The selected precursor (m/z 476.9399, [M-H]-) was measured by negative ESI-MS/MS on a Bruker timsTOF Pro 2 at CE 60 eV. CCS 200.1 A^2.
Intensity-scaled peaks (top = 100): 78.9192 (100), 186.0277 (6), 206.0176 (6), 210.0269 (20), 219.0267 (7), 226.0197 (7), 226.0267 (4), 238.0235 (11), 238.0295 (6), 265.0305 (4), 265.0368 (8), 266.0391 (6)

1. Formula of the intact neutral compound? C16H11BrClF3N4OS
2. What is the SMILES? O=c1c(Cl)c(NCCc2ccc(Br)s2)cnn1-c1ccc(C(F)(F)F)cn1
